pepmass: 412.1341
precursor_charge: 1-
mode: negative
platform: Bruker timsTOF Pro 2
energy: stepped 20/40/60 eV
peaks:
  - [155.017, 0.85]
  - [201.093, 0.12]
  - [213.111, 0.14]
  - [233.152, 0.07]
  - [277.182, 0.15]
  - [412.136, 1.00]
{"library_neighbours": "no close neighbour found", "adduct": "[M-H]-", "candidate_formulas": "C13H25ClFN7O3S (+0.4 ppm), C21H23N3O4S (+1.1 ppm), C23H24ClNO4 (+4.8 ppm), C25H15N7 (+6.0 ppm), C18H25Cl2N5O2 (+6.9 ppm); 157 CHNOPSFCl formulas within 10 ppm", "formula": "C21H23N3O4S", "fragments": "155.017 C7H7O2S-", "groups": "ester; benzene ring; pyrazole", "smiles": "Cc1ccc(S(=O)(=O)n2nc(OC(=O)c3ccc(C(C)(C)C)cc3)cc2N)cc1", "name": "5-amino-1-(4-methylbenzenesulfonyl)-1H-pyrazol-3-yl 4-tert-butylbenzoate"}
